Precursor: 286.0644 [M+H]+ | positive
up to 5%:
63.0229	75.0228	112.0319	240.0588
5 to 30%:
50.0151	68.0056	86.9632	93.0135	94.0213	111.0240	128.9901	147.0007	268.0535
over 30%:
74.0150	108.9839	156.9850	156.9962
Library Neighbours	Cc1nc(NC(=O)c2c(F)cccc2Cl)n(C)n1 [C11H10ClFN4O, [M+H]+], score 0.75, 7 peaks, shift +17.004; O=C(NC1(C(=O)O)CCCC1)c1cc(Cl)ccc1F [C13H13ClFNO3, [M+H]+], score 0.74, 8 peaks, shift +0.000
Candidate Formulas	C13H13ClFNO3 (+1.1 ppm), C12H13FNO4P (+1.8 ppm), C14H8F5N (-2.0 ppm); 19 CHNOPSFCl formulas within 5 ppm
Formula	C13H13ClFNO3
Fragments	268.0535 C13H12ClFNO2+; 156.9850 C7H3ClFO+; 128.9901 C6H3ClF+; 108.9839 C6H2Cl+; 94.0213 C6H3F+; 93.0135 C6H2F+; 74.0150 C6H2+; 50.0151 C4H2+
Neutral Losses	H2O (water) to 268.0535
Groups	carboxylic acid, amide, benzene ring, piperidine, aryl fluoride, aryl chloride
Smiles	N1(C(=O)c2c(F)cccc2Cl)CCCC(C(=O)O)C1
Instrument	Orbitrap ID-X, MSn scans merged into one pseudo-MS2
Collision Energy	merged NCE 20/30/40/60
